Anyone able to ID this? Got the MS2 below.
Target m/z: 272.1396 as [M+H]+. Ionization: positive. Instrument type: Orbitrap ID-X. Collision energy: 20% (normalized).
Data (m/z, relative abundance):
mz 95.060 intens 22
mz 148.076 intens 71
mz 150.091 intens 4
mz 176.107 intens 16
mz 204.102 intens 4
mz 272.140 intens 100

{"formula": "C15H17N3O2", "groups": "amide, phenol, benzene ring, pyrazole", "smiles": "C1c2cc(O)ccc2CCN1C(=O)C(C)n1cccn1"}
